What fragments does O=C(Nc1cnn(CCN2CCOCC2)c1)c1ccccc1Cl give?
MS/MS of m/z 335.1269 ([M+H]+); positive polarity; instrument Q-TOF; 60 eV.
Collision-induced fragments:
70.067/0.10
84.082/0.14
86.097/0.05
111.001/0.06
114.092/1.00
138.995/0.08
